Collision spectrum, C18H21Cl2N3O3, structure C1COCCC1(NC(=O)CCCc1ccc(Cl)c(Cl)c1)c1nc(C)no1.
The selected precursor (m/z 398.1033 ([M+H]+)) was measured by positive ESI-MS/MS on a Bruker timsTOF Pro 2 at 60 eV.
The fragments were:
"m/z (Th)","RA","annotation"
"70.066","10","C4H8N+"
"80.050","6","C5H6N+"
"82.065","7","C5H8N+"
"83.050","2","C5H7O+"
"100.076","61","C5H10NO+"
"109.077","2","C6H9N2+"
"115.055","3","C9H7+"
"123.000","5","C7H4Cl+"
"137.071","4","C7H9N2O+"
"145.066","2","C10H9O+"
"158.977","100","C7H5Cl2+"
"161.016","2","C10H6Cl+"
"162.024","26","C10H7Cl+"
CCS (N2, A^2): 178.7
